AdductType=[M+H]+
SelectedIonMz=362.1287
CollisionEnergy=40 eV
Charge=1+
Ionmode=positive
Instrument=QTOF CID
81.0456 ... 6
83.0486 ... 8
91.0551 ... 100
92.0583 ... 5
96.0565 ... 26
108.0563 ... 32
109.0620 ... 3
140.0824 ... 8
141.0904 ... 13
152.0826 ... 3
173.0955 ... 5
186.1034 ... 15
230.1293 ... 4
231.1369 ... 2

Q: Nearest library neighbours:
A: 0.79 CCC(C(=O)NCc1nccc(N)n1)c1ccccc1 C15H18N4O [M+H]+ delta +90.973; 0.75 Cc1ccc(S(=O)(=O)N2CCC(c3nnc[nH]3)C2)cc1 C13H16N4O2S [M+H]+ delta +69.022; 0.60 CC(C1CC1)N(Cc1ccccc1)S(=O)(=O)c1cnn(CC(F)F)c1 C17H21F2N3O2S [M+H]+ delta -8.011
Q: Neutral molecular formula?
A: C16H19N5O3S
Q: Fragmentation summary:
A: 140.0824 C6H10N3O+, 108.0563 C5H6N3+, 96.0565 C4H6N3+, 91.0551 C7H7+, 81.0456 C4H5N2+
Q: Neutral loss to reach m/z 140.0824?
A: C10H10N2O2S
Q: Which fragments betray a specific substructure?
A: 91.0551 = benzyl/tropylium
Q: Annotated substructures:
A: methoxy, sulfonamide, benzene ring, pyrazole
Q: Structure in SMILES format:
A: C(COC)n1ccc(NS(=O)(=O)c2cnn(Cc3ccccc3)c2)n1
